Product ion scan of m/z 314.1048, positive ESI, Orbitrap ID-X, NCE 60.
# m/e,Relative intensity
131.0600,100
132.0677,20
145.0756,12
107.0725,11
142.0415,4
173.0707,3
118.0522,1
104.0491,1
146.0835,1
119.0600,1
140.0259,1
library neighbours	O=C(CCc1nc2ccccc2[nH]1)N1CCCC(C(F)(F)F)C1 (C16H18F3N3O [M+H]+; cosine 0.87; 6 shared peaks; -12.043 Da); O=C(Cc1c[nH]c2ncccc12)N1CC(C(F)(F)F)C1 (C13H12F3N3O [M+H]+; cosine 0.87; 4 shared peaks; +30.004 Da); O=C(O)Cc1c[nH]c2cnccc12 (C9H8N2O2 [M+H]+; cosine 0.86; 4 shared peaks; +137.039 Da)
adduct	[M+H]+
candidate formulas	C11H17F2NO7 (+0.7 ppm), C7H14ClF2N9O (-0.9 ppm), C9H17ClF5N3O (-1.6 ppm), C17H16ClN3O (-2.1 ppm), C10H13ClFN9 (+2.8 ppm); 21 CHNOPSFCl formulas within 5 ppm
formula	C17H16ClN3O
name	3-(1H-1,3-BENZODIAZOL-5-YL)-N-(3-CHLORO-4-METHYLPHENYL)PROPANAMIDE
smiles	Cc1ccc(NC(=O)CCc2ccc3nc[nH]c3c2)cc1Cl
